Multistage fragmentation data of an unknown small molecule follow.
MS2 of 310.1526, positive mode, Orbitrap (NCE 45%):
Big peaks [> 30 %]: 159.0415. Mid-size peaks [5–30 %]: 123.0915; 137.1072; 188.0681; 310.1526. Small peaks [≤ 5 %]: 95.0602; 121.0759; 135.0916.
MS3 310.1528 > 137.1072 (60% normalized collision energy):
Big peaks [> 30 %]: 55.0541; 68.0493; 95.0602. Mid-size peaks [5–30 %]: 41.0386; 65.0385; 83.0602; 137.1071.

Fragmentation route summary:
C16H19F3N3+ -(C8H6F3N)-> C8H13N2+
Precursor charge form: [M+H]+
Which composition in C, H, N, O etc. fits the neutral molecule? C16H18F3N3
Putative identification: 4-methyl-1-[(1-{[4-(trifluoromethyl)phenyl]methyl}azetidin-3-yl)methyl]-1H-pyrazole
Deduced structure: Cc1cnn(CC2CN(Cc3ccc(C(F)(F)F)cc3)C2)c1
